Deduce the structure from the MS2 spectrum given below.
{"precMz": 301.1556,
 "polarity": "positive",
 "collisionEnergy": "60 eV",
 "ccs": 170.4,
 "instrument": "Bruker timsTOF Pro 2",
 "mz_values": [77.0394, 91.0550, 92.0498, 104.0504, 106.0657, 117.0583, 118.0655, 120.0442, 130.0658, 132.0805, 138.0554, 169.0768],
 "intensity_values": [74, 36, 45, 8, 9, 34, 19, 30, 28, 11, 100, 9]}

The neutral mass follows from [M+H]+ as 301.1556 - 1.0073 = 300.1483 Da.
Note: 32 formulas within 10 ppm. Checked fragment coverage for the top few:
C10H20N8OS +0.8 ppm, 98%
C17H20N2O3 +3.1 ppm, 100%
C11H21N6O2P +6.5 ppm, 98%
C10H17FN8O2 +8.2 ppm, 100%
C12H18F2N6O -9.0 ppm, 98%
Rather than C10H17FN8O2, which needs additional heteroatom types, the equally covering C17H20N2O3 is selected (+3.1 ppm, RDBE 9).
How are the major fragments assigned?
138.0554 C7H8NO2+, loss of C10H13NO
120.0442 C7H6NO+, loss of C10H15NO2
117.0583 C8H7N+, loss of C9H14NO3
92.0498 C6H6N+, loss of C11H15NO3
77.0394 C6H5+, loss of C11H16N2O3; phenyl
Observed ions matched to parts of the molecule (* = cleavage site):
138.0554 *C(=O)c1cc(C(C)C)on1
120.0442 *C(=O)N(*)c1ccccc1
92.0498 *N(*)c1ccccc1
77.0394 *c1ccccc1
On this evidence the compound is N-(oxolan-3-yl)-N-phenyl-5-(propan-2-yl)-1,2-oxazole-3-carboxamide (C17H20N2O3), SMILES CC(C)c1cc(C(=O)N(c2ccccc2)C2CCOC2)no1.
